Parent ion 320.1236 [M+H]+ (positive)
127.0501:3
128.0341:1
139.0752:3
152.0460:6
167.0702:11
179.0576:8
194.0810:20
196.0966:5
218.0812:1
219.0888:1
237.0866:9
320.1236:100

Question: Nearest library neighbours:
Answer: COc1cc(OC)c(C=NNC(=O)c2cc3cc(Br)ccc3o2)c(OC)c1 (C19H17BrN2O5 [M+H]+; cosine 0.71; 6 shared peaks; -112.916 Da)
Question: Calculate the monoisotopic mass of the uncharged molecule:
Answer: 319.1168
Question: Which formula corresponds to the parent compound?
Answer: C15H17N3O5
Question: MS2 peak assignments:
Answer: 237.0866 C11H13N2O4+, 194.0810 C10H12NO3+, 179.0576 C9H9NO3+, 167.0702 C9H11O3+, 152.0460 C6H6N3O2+
Question: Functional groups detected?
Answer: amide; methoxy; benzene ring
Question: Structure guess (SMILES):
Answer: COc1cc(OC)c(OC)cc1C=NNC(=O)c1cc(C)on1
Question: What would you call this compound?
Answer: 5-methyl-N'-(2,4,5-trimethoxybenzylidene)-3-isoxazolecarbohydrazide
Question: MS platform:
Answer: Orbitrap ID-X
Question: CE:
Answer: NCE 20
